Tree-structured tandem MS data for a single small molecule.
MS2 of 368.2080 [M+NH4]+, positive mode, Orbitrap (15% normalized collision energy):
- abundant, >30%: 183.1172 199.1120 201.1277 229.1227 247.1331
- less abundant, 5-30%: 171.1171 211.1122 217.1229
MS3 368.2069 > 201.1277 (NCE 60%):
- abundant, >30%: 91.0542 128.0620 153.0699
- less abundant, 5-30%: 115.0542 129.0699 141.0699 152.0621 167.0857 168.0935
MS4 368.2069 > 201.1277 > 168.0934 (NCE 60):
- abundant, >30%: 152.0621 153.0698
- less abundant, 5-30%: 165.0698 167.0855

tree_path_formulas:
C19H30NO6+ -(C5H13NO5)-> C14H17O+ -(CH5O)-> C13H12+
Elemental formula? C19H26O6. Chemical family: Prenol lipids / Terpene lactones. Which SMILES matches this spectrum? C=C1C(=O)OC2C=C(CO)CCCC(CO)CC(OC(=O)C(=C)C)C12.
